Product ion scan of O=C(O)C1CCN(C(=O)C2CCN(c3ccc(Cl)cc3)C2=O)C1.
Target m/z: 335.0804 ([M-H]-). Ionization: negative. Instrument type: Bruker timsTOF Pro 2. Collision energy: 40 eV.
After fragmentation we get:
**Big peaks** 114.0560 [C5H8NO2-]
**Mid-size peaks** 194.0361 [C10H9ClNO-], 166.0426 [C9H9ClN-]
